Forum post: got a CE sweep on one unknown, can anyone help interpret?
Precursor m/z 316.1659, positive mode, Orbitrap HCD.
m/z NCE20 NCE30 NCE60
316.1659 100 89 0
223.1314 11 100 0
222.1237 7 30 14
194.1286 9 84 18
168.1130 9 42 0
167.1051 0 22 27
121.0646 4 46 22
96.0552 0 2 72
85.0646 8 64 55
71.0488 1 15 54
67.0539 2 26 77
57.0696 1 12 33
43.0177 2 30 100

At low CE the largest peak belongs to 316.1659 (C17H22N3O3+); by high CE, 43.0177 (C2H3O+) is largest.
adduct	[M+H]+
formula	C17H21N3O3
smiles	CC(Oc1ccccc1)C(=O)Nc1cnn(CC2CCCO2)c1
